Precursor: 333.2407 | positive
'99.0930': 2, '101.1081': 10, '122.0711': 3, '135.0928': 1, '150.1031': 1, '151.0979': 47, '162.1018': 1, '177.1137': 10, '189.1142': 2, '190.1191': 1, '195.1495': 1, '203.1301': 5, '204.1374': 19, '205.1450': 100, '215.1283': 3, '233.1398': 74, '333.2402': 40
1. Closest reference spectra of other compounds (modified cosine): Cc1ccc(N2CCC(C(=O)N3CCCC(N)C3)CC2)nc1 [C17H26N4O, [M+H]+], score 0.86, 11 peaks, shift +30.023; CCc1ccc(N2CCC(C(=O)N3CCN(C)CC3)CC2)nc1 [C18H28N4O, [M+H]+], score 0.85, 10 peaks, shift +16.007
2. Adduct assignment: [M+H]+
3. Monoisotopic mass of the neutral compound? 332.2325
4. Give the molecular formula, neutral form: C17H28N6O
5. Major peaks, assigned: 233.1398 C12H17N4O+; 205.1450 C11H17N4+; 203.1301 C11H15N4+; 177.1137 C9H13N4+; 151.0979 C7H11N4+; 122.0711 C6H8N3+; 101.1081 C5H13N2+
6. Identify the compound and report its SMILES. CN1CCN(C(=O)C2CCN(c3ccnc(N(C)C)n3)CC2)CC1
7. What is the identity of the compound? N,N-dimethyl-4-[4-(4-methylpiperazine-1-carbonyl)piperidin-1-yl]pyrimidin-2-amine
8. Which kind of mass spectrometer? Bruker timsTOF Pro 2
9. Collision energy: 40 eV
10. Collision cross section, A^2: 187.8
